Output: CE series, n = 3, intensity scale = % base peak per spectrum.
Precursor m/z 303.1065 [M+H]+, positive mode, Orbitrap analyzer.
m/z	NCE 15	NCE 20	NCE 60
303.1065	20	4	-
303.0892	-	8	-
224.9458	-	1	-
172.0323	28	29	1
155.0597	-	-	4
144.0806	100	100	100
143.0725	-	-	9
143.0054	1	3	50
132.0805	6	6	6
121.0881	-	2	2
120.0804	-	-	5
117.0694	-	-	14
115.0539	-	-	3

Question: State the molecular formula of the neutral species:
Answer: C17H16ClFN2
Question: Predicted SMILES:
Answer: Fc1cccc(Cl)c1CNCCc1c[nH]c2ccccc12
Question: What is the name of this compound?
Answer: N-(2-chloro-6-fluorobenzyl)-2-(1H-indol-3-yl)ethanamine
